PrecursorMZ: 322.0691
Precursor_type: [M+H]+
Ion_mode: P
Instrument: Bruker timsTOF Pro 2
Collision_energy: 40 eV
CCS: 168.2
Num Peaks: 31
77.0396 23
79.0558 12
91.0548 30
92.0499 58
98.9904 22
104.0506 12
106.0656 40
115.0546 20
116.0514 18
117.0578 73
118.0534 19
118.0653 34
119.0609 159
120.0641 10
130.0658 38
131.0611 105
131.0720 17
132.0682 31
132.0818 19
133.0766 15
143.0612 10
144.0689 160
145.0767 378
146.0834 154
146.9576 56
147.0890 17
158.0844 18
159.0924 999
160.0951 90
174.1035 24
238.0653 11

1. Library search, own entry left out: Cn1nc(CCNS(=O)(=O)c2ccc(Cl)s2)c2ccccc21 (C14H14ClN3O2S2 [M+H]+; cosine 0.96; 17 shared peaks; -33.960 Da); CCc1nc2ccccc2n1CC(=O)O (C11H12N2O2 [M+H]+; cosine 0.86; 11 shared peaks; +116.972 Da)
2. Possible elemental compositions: C12H9F2N7S (+3.1 ppm), C14H15N3O2S2 (+3.9 ppm), C8H18Cl2FN5OS (+7.8 ppm), C11H16F5NS2 (-8.1 ppm), C13H14F3NO3S (-8.8 ppm); 77 CHNOPSFCl formulas within 10 ppm
3. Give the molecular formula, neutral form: C14H15N3O2S2
4. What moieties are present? sulfonamide, benzene ring, thiophene, pyrazole
5. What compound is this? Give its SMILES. Cn1nc(CCNS(=O)(=O)c2cccs2)c2ccccc21
